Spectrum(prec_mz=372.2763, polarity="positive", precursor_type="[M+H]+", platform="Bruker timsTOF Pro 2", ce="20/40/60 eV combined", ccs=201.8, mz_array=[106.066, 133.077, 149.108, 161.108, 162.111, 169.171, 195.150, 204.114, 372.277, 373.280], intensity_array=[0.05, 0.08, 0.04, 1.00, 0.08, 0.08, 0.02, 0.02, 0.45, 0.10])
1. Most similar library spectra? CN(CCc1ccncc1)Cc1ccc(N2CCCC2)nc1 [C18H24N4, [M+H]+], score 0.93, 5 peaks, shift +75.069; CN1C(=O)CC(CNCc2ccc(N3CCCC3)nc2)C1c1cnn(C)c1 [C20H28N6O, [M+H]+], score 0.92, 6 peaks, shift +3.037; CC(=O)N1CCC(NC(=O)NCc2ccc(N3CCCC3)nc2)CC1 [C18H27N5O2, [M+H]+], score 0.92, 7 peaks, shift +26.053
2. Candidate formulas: C13H35ClFN9 (+0.6 ppm), C21H33N5O (+1.4 ppm), C20H38ClN3O (-3.5 ppm), C13H34FN7O4 (+9.1 ppm); 12 CHNOPSFCl formulas within 10 ppm
3. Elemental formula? C21H33N5O
4. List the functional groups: tertiary amine; urea; pyridine; pyrrolidine
5. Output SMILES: O=C(NCc1ccc(N2CCCC2)nc1)NC1CCN(CC2CCCC2)C1
